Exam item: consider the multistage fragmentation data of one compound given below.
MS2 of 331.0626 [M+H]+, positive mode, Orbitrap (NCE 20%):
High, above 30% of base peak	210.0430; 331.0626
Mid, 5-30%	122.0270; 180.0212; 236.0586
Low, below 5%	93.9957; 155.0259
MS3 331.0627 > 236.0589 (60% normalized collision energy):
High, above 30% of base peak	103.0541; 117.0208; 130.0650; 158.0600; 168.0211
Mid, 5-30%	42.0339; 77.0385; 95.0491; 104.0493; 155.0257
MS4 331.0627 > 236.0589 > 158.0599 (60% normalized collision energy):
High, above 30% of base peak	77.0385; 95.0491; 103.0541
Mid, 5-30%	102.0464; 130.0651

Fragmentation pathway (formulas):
C12H16ClN4O3S+ -(CH5NO2S)-> C11H11ClN3O+
Formula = C12H15ClN4O3S
Smiles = CNS(=O)(=O)CCn1cc(-c2ccc(OC)cc2Cl)nn1
